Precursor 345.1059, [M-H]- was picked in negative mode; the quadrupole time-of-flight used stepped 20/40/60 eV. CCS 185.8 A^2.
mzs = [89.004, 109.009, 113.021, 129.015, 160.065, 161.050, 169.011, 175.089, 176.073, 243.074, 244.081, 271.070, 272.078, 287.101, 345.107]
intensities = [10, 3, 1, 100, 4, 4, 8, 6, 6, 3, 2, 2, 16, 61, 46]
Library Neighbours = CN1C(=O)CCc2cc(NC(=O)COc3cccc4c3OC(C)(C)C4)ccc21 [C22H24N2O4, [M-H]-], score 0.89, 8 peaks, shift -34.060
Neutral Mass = 346.1129
Candidate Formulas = C18H16F2N2O3 (+0.8 ppm), C13H17ClF2N6O (+3.3 ppm), C10H17F3N4O6 (+9.1 ppm); 89 CHNOPSFCl formulas within 10 ppm
Formula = C18H16F2N2O3
Fragments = 287.101 C16H13F2N2O-; 272.078 C15H10F2N2O-; 169.011 C8H3F2O2-; 160.065 C9H8N2O-; 129.015 C6H3F2O-
Smiles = CN1C(=O)CCc2cc(NC(=O)COc3ccc(F)c(F)c3)ccc21
